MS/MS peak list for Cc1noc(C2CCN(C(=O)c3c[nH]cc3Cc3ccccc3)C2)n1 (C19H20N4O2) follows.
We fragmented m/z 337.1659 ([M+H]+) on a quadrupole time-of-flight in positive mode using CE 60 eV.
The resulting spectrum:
- Strong: 128.063	129.070	166.066 [C12H8N+]	167.073 [C12H9N+]	183.068 [C10H7N4+]
- Medium: 139.055 [C11H7+]	154.066 [C11H8N+]	155.073 [C11H9N+]
Collision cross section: 180.8
